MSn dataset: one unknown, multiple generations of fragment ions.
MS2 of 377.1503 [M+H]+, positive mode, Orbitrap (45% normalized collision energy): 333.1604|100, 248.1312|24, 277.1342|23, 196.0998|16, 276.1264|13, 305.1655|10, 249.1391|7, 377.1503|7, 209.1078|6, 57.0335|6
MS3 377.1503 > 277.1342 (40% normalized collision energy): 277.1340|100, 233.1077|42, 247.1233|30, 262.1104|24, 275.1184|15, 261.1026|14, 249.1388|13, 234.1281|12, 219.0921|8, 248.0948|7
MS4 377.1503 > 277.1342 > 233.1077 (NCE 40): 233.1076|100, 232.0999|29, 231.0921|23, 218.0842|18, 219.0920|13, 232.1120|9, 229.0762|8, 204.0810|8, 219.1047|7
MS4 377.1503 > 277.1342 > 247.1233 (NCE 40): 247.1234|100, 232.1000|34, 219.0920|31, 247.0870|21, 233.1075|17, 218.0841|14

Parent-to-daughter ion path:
C22H21N2O4+ -(C4H4O3)-> C18H17N2O+ -(C2H4O)-> C16H13N2+
C22H21N2O4+ -(C4H4O3)-> C18H17N2O+ -(CH2O)-> C17H15N2+
Q: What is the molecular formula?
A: C22H20N2O4
Q: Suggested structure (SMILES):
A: CCc1c2c(nc3ccccc13)-c1cc3c(c(=O)n1C2)COC(=O)C3(O)CC
Q: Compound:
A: 7-Ethylcamptothecin
